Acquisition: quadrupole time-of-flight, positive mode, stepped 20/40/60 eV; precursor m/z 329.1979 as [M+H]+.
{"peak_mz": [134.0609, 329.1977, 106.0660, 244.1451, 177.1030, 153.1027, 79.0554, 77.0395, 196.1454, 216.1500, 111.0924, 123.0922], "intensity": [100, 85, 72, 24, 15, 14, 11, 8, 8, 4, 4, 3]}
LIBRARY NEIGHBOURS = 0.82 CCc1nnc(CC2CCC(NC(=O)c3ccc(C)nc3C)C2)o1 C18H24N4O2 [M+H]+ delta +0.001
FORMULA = C18H24N4O2
SMILES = Cc1nn(C)c(C)c1C1COCCN1C(=O)c1cc[nH]c1C1CC1
NAME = 4-(2-cyclopropyl-1H-pyrrole-3-carbonyl)-3-(1,3,5-trimethyl-1H-pyrazol-4-yl)morpholine
